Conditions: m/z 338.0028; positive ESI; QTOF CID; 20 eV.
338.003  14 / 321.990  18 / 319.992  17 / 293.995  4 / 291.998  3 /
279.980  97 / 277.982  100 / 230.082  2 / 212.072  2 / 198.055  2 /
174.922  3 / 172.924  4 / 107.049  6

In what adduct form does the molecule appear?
[M+H]+
Theoretical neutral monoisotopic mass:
336.9950
Molecular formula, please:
C14H12BrNO4
Interpreted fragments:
319.992 C14H11BrNO3+; 277.982 C12H9BrNO2+; 172.924 C5H2BrO2+
Double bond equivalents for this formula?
9
Suggested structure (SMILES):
O=C(O)CCc1ccc(NC(=O)c2coc(Br)c2)cc1
